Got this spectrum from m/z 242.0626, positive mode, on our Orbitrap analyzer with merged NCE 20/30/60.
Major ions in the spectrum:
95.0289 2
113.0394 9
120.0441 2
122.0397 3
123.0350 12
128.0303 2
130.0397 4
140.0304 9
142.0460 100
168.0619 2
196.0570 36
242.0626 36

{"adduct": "[M+H]+", "formula": "C11H9F2NO3", "groups": "carboxylic acid; lactam; benzene ring; aryl fluoride", "smiles": "O=C1CC(C(=O)O)CN1c1c(F)cccc1F", "name": "1-(2,6-difluorophenyl)-5-oxopyrrolidine-3-carboxylic acid"}
